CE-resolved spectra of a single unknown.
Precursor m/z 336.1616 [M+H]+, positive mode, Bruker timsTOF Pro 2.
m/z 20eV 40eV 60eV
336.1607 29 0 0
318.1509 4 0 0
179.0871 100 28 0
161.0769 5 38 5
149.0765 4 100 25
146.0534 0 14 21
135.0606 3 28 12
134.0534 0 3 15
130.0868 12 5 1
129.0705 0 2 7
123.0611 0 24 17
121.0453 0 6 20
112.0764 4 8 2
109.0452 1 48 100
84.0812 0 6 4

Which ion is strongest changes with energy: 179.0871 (C11H12FO+) at the low end, 109.0452 (C7H6F+) at the high end.
{"formula": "C18H22FNO4", "smiles": "C(=O)(O)C1CCCN(C(=O)C2(c3cccc(F)c3)CCOCC2)C1"}
